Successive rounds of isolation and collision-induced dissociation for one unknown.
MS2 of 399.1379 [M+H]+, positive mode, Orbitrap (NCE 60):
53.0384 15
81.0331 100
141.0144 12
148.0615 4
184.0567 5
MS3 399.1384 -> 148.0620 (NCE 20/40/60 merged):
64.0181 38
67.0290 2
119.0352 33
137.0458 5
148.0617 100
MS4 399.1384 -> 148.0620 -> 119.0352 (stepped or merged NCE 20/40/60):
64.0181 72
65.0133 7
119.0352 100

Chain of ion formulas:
C19H17F2N6O2+ -(C13H11F2NO2)-> C6H6N5+ -(CH3N)-> C5H3N4+
Proposed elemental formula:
C19H16F2N6O2
Q: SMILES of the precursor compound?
c1(CNc2ncnc3c2cnn3CCNC(=O)c2ccc(F)cc2F)ccco1
Compound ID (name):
2,4-difluoro-N-(2-(4-((furan-2-ylmethyl)amino)-1H-pyrazolo(3,4-d)pyrimidin-1-yl)ethyl)benzamide
